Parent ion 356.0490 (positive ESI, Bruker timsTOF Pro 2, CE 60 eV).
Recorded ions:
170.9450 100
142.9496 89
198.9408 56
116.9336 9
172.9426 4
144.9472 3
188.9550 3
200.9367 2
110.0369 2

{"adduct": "[M+H]+", "formula": "C15H18BrNO4", "smiles": "CC(C)Oc1cc(Br)cc(C(=O)N2CCC(C(=O)O)C2)c1", "name": "1-[3-bromo-5-(propan-2-yloxy)benzoyl]pyrrolidine-3-carboxylic acid"}
